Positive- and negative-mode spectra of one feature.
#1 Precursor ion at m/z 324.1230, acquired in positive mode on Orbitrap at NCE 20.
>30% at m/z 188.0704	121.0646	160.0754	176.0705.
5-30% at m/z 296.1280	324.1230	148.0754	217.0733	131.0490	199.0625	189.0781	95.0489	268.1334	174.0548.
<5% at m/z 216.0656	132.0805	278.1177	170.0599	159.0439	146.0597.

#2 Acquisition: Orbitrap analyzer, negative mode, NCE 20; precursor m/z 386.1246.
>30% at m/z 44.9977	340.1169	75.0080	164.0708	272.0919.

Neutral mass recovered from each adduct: 341.1263 from 324.1230 as [M+H-H2O]+; 341.1264 from 386.1246 as [M+HCOO]-.
- Formula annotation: C19H19NO5
- Fragment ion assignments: from the [M+H-H2O]+ precursor, 296.1280 C18H18NO3+, 188.0704 C11H10NO2+, 176.0705 C10H10NO2+, 160.0754 C10H10NO+, 121.0646 C8H9O+
- Enter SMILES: Cc1ccccc1OCC(=O)NCC(O)(c1ccoc1)c1ccco1
